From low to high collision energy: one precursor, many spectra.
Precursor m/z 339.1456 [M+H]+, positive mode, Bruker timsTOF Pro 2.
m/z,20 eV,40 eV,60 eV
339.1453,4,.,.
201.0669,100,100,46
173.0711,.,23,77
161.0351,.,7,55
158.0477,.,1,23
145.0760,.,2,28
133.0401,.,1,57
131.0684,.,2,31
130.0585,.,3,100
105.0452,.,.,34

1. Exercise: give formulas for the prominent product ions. 201.0669 C11H9N2O2+, 173.0711 C10H9N2O+, 161.0351 C8H5N2O2+, 158.0477 C9H6N2O+, 145.0760 C9H9N2+, 133.0401 C7H5N2O+, 105.0452 C6H5N2+
2. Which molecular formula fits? C18H18N4O3
3. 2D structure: CN(Cc1cccc(=O)[nH]1)C(=O)c1ccc2c(c1)[nH]c(=O)n2C1CC1
